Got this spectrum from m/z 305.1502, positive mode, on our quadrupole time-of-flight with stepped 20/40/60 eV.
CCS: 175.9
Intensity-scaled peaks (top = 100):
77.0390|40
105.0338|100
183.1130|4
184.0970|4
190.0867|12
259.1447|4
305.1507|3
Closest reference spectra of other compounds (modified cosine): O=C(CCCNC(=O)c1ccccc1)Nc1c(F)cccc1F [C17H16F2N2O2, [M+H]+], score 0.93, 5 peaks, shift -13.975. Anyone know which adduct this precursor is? [M+H]+. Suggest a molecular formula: C16H20N2O4. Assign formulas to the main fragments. 190.0867 C11H12NO2+, 105.0338 C7H5O+, 77.0390 C6H5+. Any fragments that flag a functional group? 105.0338 = benzoyl; 77.0390 = phenyl. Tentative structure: O=C(CCCNC(=O)c1ccccc1)NC(C(=O)O)C1CC1.
